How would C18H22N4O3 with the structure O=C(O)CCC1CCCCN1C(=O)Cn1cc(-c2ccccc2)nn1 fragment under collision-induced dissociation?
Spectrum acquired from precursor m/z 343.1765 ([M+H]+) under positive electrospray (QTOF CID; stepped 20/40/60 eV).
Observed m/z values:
**++, 5 to 30%** 84.081 [C5H10N+] 98.097 [C6H12N+] 110.097 [C7H12N+] 130.066 170.118 [C9H16NO2+] 193.086 194.090
**+++, over 30%** 126.092 [C7H12NO+] 127.099 138.092 [C8H12NO+] 140.107 [C8H14NO+] 151.040 [C8H7O3+] 156.102 [C8H14NO2+] 198.113 [C10H16NO3+] 315.170 343.178 [C18H23N4O3+]
CCS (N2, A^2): 184.1
